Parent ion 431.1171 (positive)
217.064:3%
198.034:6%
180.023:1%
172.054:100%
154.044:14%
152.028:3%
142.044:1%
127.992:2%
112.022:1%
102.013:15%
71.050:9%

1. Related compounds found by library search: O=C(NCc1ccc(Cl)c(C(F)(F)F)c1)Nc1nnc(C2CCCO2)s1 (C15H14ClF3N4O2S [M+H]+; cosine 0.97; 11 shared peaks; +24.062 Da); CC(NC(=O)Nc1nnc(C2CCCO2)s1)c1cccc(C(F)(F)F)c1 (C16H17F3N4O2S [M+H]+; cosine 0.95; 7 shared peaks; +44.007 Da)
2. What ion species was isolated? [M+H]+
3. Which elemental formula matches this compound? C18H18F4N4O2S
4. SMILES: O=C(NCC1(c2cc(F)cc(C(F)(F)F)c2)CC1)Nc1nnc(C2CCCO2)s1
5. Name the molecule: 3-({1-[3-fluoro-5-(trifluoromethyl)phenyl]cyclopropyl}methyl)-1-[5-(oxolan-2-yl)-1,3,4-thiadiazol-2-yl]urea
6. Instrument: Bruker timsTOF Pro 2
7. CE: 40 eV
8. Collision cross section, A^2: 192.3
